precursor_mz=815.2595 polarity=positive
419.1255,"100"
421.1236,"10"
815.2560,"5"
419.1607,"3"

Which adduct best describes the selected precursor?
[2M+Na]+
What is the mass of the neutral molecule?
396.1353
Elemental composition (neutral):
C21H21ClN4O2
Calc. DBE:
13
MS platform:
Bruker timsTOF Pro 2
Which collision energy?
20 eV
Collision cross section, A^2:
265.4
